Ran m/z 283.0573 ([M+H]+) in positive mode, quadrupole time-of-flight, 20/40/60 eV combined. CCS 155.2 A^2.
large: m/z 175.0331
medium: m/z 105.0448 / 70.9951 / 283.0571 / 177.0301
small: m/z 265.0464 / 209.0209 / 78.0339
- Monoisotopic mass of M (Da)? 282.0497
- Write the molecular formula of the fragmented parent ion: C12H15N2O2S2+
- Assign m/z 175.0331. C9H7N2S+
- Loss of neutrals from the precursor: H2O (water) to 265.0464
- Which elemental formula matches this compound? C12H14N2O2S2
- Hydrogen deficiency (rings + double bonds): 7
- Which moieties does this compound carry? alcohol; thioether; pyridine; thiazole
- Output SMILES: OCC(O)CSCc1csc(-c2ccccn2)n1
